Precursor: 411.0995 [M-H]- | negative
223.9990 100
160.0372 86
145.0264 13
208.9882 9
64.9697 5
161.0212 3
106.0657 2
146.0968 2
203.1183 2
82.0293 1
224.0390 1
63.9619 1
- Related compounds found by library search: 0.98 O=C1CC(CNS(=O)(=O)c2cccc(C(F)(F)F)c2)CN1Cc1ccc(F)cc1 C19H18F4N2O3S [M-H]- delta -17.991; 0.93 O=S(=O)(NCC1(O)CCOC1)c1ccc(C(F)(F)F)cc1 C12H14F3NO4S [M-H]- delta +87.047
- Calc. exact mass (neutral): 412.1068
- From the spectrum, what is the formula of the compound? C19H19F3N2O3S
- Fragmentation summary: 145.0264 C7H4F3-, 64.9697 HO2S-
- Assigned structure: FC(F)(F)c1cccc(S(=O)(=O)NCC2CC(=O)N(c3ccc(C)cc3)C2)c1
- Instrument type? Orbitrap ID-X
- Energy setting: NCE 60%
